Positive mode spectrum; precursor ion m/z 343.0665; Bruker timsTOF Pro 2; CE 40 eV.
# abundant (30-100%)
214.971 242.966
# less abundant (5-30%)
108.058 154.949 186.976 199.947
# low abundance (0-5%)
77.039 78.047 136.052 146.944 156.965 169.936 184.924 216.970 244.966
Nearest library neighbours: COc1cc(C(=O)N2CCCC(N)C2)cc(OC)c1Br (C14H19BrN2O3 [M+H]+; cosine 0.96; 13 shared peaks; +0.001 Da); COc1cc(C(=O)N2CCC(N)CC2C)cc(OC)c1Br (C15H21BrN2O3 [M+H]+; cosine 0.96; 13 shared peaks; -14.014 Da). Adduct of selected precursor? [M+H]+. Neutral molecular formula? C14H19BrN2O3. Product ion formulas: 242.966 C9H8BrO3+, 214.971 C8H8BrO2+, 199.947 C7H5BrO2+, 186.976 C7H8BrO+, 154.949 C6H4Br+, 108.058 C7H8O+. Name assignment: 4-bromo-3,5-dimethoxy-N-methyl-N-(pyrrolidin-3-yl)benzamide. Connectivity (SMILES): COc1cc(C(=O)N(C)C2CCNC2)cc(OC)c1Br.
